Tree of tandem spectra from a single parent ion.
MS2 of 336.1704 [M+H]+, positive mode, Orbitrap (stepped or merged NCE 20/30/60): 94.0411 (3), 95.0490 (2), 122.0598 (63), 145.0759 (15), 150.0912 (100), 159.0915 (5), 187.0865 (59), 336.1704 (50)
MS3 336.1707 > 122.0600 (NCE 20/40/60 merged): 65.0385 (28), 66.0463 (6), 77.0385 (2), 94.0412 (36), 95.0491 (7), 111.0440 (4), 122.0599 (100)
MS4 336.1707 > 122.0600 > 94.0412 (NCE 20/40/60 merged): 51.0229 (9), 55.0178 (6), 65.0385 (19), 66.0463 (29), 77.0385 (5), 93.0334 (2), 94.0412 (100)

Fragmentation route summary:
C20H22N3O2+ -(C13H14N2O)-> C7H8NO+ -(CH2N)-> C6H6O+
Composition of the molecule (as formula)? C20H21N3O2
Suggested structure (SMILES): CCOc1ccc(N2CC(c3nc4ccc(C)cc4[nH]3)CC2=O)cc1
